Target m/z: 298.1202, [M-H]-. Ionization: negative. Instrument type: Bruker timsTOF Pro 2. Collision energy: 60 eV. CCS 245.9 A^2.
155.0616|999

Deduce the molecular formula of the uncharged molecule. C16H17N3O3. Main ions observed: 155.0616 C10H7N2-. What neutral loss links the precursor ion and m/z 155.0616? C6H9NO3. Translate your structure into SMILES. c1(-c2ncc(C(=O)NC(C)C(C)C(=O)O)cn2)ccccc1.
